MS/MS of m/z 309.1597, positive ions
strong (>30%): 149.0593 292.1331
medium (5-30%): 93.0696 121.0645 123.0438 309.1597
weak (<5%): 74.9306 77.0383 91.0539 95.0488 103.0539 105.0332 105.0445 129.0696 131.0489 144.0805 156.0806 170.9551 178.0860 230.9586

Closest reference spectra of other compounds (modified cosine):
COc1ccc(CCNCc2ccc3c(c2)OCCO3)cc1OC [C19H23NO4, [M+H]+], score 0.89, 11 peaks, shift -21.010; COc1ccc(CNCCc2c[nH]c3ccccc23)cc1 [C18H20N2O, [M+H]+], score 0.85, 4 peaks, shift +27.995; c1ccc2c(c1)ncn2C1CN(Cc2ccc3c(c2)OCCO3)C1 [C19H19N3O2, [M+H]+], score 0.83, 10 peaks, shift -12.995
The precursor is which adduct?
[M+H]+
Formulas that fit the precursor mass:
C19H20N2O2 (-0.2 ppm), C10H22FN6O2P (-0.5 ppm), C16H21FN2O3 (-3.9 ppm), C14H20F4N2O (+4.0 ppm); 14 CHNOPSFCl formulas within 5 ppm
What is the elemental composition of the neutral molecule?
C19H20N2O2
Note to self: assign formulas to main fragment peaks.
292.1331 C19H18NO2+; 149.0593 C9H9O2+; 121.0645 C8H9O+
Which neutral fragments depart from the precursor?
H3N (ammonia) to 292.1331
Class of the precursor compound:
Tryptamines and derivatives
Structure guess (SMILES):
c1ccc2c(CCNCc3ccc4c(c3)OCCO4)c[nH]c2c1
Instrument:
Orbitrap ID-X
CE:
NCE 15/20/60 merged
